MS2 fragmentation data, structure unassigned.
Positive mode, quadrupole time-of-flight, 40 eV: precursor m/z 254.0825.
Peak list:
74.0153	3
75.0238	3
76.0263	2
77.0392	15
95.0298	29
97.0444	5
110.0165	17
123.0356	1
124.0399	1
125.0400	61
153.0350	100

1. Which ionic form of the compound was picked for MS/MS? [M+H]+
2. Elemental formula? C12H12FNO4
3. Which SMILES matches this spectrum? COc1cc(C(=O)NC2(C(=O)O)CC2)ccc1F
4. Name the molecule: 1-(4-fluoro-3-methoxybenzamido)cyclopropane-1-carboxylic acid
